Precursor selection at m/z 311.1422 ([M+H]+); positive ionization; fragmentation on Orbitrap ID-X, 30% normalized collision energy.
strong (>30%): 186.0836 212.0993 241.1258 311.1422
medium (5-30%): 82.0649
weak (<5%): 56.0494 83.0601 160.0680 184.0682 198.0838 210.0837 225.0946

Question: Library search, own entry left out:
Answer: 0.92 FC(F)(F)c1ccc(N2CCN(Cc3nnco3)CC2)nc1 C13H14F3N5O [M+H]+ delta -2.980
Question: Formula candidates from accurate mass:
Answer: C13H16F2N6O (-1.4 ppm), C10H23ClN6OS (+2.1 ppm), C15H20ClFN4 (-3.6 ppm); 18 CHNOPSFCl formulas within 5 ppm
Question: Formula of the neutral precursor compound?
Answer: C13H16F2N6O
Question: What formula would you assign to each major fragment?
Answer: 241.1258 C11H15F2N4+, 212.0993 C10H12F2N3+, 186.0836 C8H10F2N3+
Question: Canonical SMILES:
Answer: Cc1nc(C(F)F)cc(N2CCN(Cc3ncon3)CC2)n1
